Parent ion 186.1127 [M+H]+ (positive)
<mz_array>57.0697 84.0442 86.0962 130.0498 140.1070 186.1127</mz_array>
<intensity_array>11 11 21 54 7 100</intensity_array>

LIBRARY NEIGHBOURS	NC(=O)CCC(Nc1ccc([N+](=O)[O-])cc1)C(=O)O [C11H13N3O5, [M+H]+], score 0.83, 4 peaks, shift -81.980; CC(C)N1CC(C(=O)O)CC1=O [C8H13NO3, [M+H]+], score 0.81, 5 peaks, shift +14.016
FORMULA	C9H15NO3
FRAGMENTS	140.1070 C8H14NO+, 130.0498 C5H8NO3+, 86.0962 C5H12N+, 84.0442 C4H6NO+, 57.0697 C4H9+
SMILES	C(C)(C)CN1CC(C(=O)O)CC1=O
INSTRUMENT	Orbitrap ID-X
COLLISION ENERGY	NCE 20%
